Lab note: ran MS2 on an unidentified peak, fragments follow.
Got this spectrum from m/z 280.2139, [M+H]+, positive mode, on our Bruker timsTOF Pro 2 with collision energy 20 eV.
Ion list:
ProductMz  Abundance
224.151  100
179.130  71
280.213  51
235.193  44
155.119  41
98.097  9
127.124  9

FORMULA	C14H25N5O
SMILES	CC1(C(N)=O)CCCCN1Cc1ncnn1C(C)(C)C
NAME	1-[(1-tert-butyl-1H-1,2,4-triazol-5-yl)methyl]-2-methylpiperidine-2-carboxamide
